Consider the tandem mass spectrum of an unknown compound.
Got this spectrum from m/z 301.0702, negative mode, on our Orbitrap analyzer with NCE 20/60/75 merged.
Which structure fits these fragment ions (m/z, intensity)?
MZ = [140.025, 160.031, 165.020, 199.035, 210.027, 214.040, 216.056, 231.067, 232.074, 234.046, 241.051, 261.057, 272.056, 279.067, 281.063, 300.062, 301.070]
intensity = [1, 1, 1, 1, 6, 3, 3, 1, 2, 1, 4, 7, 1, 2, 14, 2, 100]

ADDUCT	[M-H]-
PRECURSOR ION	C15H8F3N4-
FORMULA	C15H9F3N4
RDBE	12
GROUPS	benzene ring, imidazole, trifluoromethyl
SMILES	FC(F)(F)c1nc2ccc(-c3nc4ccccc4[nH]3)cc2[nH]1
